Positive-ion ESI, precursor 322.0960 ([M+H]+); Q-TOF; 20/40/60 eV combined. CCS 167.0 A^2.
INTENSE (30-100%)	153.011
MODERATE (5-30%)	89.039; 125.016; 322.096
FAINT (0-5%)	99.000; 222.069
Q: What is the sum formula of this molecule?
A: C15H16ClN3O3
Q: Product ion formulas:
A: 222.069 C12H13ClNO+, 153.011 C8H6ClO+, 125.016 C7H6Cl+, 89.039 C7H5+
Q: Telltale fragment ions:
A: 125.016 = chlorobenzyl
Q: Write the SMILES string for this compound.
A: Cc1ccc(C(=O)NC2COCC2Oc2cn[nH]c2)c(Cl)c1
Q: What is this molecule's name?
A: 2-chloro-4-methyl-N-[(3S,4S)-4-(1H-pyrazol-4-yloxy)oxolan-3-yl]benzamide
